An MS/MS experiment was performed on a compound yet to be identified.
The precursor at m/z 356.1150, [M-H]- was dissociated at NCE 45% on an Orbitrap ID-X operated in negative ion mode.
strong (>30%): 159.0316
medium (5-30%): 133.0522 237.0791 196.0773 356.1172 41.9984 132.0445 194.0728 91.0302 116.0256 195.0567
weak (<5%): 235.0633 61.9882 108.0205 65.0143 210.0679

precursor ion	C20H14N5O2-
formula	C20H15N5O2
rdbe	16
smiles	O=C(Nc1ccccc1)c1cccc(C(=O)Nc2ccc3nncn3c2)c1
